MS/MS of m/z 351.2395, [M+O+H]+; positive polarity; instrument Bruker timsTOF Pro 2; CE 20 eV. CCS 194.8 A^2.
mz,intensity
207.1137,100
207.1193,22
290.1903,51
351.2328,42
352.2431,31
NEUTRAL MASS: 334.2369
FORMULA: C18H30N4O2
SMILES: CCn1nc2c(c1C(=O)N1CCC(N(C)C)CC1)CC(C)OC2C
